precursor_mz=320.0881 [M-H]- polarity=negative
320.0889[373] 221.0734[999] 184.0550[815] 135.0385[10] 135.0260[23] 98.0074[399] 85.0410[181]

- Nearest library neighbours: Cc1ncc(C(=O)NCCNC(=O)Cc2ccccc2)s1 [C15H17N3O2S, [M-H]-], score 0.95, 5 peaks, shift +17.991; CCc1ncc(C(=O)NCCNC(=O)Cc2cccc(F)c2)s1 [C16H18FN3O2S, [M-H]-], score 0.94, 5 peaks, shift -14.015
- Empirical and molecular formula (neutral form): C15H16FN3O2S
- Write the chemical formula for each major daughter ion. 221.0734 C11H10FN2O2-, 184.0550 C7H10N3OS-, 98.0074 C4H4NS-, 85.0410 C3H5N2O-
- Hydrogen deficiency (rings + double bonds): 9
- Which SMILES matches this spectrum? c1(CC(=O)NCCNC(=O)c2cnc(C)s2)ccc(F)cc1
- Instrument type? Bruker timsTOF Pro 2
- Which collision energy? 20 eV
- CCS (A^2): 175.1
